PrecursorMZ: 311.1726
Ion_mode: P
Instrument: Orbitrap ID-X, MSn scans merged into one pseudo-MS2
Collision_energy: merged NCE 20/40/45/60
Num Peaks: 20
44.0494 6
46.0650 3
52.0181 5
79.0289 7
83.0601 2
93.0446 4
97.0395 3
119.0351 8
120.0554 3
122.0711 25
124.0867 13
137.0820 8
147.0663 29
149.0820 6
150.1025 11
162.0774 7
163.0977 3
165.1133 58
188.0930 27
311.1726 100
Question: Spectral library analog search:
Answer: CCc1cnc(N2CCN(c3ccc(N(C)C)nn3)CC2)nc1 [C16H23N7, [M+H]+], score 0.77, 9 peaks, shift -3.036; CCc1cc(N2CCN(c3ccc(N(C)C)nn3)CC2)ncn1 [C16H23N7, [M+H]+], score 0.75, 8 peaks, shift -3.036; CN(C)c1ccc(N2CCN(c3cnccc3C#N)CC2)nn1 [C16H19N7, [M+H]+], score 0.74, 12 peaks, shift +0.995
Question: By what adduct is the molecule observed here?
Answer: [M+H]+
Question: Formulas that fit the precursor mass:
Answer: C7H19F5N8 (+0.1 ppm), C15H18N8 (-0.4 ppm), C12H27N2O5P (-1.4 ppm), C12H19FN8O (-4.1 ppm), C14H22F4N2O (-4.8 ppm); 12 CHNOPSFCl formulas within 5 ppm
Question: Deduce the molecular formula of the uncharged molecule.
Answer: C15H18N8
Question: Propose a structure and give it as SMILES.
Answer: CN(C)c1ccc(N2CCN(c3nccnc3C#N)CC2)nn1
